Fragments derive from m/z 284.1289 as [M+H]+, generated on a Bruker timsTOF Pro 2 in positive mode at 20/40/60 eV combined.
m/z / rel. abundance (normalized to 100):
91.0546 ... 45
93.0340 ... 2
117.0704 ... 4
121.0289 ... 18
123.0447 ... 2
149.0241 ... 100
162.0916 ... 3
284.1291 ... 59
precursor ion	C17H18NO3+
diagnostic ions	91.0546 = benzyl/tropylium
formula	C17H17NO3
rdbe	10
groups	amide, benzene ring
smiles	O=C(NCCCc1ccccc1)c1ccc2c(c1)OCO2
